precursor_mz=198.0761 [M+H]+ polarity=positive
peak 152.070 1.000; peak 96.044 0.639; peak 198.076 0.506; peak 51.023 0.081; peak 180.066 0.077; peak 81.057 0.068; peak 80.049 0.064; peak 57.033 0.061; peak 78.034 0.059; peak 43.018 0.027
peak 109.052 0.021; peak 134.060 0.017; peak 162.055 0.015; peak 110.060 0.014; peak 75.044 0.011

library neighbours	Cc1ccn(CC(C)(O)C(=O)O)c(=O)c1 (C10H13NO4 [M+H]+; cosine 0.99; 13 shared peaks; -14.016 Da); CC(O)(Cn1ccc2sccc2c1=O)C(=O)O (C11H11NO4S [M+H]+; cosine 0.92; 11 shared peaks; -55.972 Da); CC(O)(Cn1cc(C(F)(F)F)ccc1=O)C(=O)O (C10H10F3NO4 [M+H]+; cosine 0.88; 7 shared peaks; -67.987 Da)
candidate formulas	C9H11NO4 (+0.1 ppm), C7H13F2NOS (+1.2 ppm)
formula	C9H11NO4
fragments	180.066 C9H10NO3+, 152.070 C8H10NO2+, 96.044 C5H6NO+, 81.057 C5H7N+, 80.049 C5H6N+, 78.034 C5H4N+, 57.033 C3H5O+, 51.023 C4H3+
smiles	CC(O)(Cn1ccccc1=O)C(=O)O
instrument	Orbitrap ID-X, MSn scans merged into one pseudo-MS2
collision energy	NCE 15/20/30/40/60 merged
